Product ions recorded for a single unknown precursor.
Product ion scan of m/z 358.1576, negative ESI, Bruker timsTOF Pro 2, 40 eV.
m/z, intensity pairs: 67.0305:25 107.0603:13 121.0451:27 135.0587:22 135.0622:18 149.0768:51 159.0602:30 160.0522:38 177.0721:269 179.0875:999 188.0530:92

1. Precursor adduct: [M-H]-
2. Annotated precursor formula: C19H21FN3O3-
3. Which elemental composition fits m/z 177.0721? C11H10FO-
4. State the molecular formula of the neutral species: C19H22FN3O3
5. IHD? 10
6. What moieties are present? amide, alcohol, benzene ring, pyrazole, aryl fluoride
7. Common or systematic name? 4-(3-fluorophenyl)-N-[(1S,2R,3R)-3-hydroxy-2-(1H-pyrazol-1-yl)cyclobutyl]oxane-4-carboxamide
8. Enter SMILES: O=C(NC1CC(O)C1n1cccn1)C1(c2cccc(F)c2)CCOCC1
